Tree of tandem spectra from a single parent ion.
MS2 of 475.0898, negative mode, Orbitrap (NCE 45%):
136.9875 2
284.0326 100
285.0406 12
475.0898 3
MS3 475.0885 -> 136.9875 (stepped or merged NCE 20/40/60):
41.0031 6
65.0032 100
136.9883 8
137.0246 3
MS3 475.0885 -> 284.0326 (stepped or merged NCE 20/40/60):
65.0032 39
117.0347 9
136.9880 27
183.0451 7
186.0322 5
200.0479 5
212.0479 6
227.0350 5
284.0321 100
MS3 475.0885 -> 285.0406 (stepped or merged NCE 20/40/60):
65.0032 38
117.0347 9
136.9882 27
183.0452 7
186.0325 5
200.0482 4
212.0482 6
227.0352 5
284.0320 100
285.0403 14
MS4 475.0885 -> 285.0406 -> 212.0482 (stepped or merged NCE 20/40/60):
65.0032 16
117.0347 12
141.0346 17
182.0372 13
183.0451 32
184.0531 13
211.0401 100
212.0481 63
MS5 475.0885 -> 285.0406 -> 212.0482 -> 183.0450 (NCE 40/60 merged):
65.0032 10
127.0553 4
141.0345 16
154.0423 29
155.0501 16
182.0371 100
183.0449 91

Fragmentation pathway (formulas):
C22H19O12- -(C16H18O8)-> C6HO4-
C22H19O12- -(C7H11O6)-> C15H8O6-
C22H19O12- -(C7H10O6)-> C15H9O6-
{"adduct": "[M-H]-", "formula": "C22H20O12", "np_class": "Shikimates and Phenylpropanoids > Flavonoids > Flavones", "smiles": "COC(=O)C1OC(Oc2cc3oc(-c4ccc(O)cc4)cc(=O)c3c(O)c2O)C(O)C(O)C1O", "name": "Scutellarin methylester"}
